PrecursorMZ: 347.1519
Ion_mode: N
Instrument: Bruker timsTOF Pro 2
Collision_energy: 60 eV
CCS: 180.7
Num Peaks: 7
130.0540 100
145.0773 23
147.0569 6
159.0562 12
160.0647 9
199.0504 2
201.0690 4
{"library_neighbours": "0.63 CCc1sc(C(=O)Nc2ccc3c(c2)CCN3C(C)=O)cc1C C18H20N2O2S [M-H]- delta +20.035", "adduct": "[M-H]-", "neutral_mass": "348.1586", "candidate_formulas": "C14H26Cl2N6 (-1.2 ppm), C20H20N4O2 (+1.6 ppm), C16H29Cl2F3 (-1.9 ppm), C12H25ClN8S (-5.6 ppm), C18H19F3N4 (+8.6 ppm); 63 CHNOPSFCl formulas within 10 ppm", "formula": "C20H20N4O2", "fragments": "159.0562 C9H7N2O-; 145.0773 C9H9N2-; 130.0540 C8H6N2-", "smiles": "Cc1[nH]c(=O)c(C#N)c(C)c1CCC(=O)Nc1ccc2ccn(C)c2c1"}
